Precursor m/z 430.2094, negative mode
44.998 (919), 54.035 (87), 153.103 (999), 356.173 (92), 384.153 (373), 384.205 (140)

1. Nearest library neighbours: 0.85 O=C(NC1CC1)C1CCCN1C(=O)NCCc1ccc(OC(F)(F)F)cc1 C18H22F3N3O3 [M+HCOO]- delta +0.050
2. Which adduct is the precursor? [M+HCOO]-
3. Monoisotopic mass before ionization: 385.2114
4. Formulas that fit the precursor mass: C18H29F2N5S (+0.1 ppm), C20H27N5O3 (-0.5 ppm), C12H29ClFN9O2 (-1.2 ppm), C17H36FNO3S2 (-2.3 ppm), C19H31NO7 (+3.0 ppm); 25 CHNOPSFCl formulas within 5 ppm
5. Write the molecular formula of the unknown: C20H27N5O3
6. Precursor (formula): C21H28N5O5-
7. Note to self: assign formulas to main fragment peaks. 384.205 C20H26N5O3-, 356.173 C18H22N5O3-, 153.103 C8H13N2O-
8. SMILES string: CCOc1ccccc1C(=O)NCC(=O)N1CCC(c2nncn2CC)CC1
9. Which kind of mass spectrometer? Orbitrap ID-X, MSn scans merged into one pseudo-MS2
10. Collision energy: stepped or merged NCE 15/20/40/60
